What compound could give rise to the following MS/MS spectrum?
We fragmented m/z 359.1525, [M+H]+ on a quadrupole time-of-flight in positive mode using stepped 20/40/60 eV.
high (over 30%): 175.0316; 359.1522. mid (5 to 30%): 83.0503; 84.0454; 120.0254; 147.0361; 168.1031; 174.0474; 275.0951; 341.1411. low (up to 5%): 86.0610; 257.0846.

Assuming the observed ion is [M+H]+, M is 359.1525 - 1.0073 = 358.1452 Da.
Taking C18H19FN4O3 from the 75 candidates at 10 ppm (+3.1 ppm error, RDBE 11).
Given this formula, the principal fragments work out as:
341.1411 C18H18FN4O2+, loss of water (H2O)
275.0951 C13H12FN4O2+, loss of C5H8O
175.0316 C9H4FN2O+, loss of C9H16N2O2
147.0361 C8H4FN2+, loss of C10H16N2O3
84.0454 C4H6NO+, loss of C14H14FN3O2
Bond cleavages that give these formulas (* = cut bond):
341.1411 *CCC(CC*)N1CCC(NC(=O)c2cc3nccnc3cc2F)C1=O
275.0951 *N1CCC(NC(=O)c2cc3nccnc3cc2F)C1=O
175.0316 *C(=O)c1cc2nccnc2cc1F
147.0361 *c1cc2nccnc2cc1F
Answer: C18H19FN4O3, O=C(NC1CCN(C2CCOCC2)C1=O)c1cc2nccnc2cc1F
